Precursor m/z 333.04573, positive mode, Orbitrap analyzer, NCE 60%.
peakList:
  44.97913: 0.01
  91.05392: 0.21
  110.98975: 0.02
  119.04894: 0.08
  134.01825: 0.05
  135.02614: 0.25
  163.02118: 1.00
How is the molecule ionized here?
[M+H]+
Elemental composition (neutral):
C16H13ClN2O2S
Note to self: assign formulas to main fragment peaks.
163.02118 C9H7OS+; 135.02614 C8H7S+; 134.01825 C8H6S+
Anyone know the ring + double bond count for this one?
11
Present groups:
urea; benzene ring; furan; thiophene; aryl chloride
SMILES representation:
c1(NC(=O)NCc2cc(-c3ccco3)cs2)ccccc1Cl
